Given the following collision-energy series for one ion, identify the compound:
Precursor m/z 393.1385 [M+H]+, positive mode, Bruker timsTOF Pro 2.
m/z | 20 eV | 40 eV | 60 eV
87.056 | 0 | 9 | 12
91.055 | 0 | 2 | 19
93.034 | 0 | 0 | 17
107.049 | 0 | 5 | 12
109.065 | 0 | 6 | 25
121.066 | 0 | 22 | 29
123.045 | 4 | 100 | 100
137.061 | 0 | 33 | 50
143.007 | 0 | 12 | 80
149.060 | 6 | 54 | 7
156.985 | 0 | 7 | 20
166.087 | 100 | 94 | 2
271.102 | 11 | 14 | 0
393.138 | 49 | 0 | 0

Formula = C20H22ClFN2O3
Smiles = CC(C)(CNC(=O)N1CCOc2cc(O)ccc2C1)c1ccc(F)cc1Cl
